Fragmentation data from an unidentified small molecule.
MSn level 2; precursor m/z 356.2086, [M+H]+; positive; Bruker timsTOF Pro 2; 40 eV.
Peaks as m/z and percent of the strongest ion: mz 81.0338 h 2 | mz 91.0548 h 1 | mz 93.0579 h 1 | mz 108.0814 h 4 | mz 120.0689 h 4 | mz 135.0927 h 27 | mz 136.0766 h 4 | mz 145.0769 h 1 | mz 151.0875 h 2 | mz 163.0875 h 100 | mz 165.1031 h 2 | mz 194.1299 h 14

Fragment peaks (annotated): 194.1299 C10H16N3O+; 163.0875 C9H11N2O+; 136.0766 C8H10NO+; 135.0927 C8H11N2+; 108.0814 C7H10N+. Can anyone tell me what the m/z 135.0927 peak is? C8H11N2+. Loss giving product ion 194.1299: C9H10N2O. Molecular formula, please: C19H25N5O2. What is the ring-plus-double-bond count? 10. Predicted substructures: amide, pyrrolidine, pyrimidine. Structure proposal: CCc1ncnc(CC)c1C(=O)N1CC2CCCC2(c2nnc(C)o2)C1.
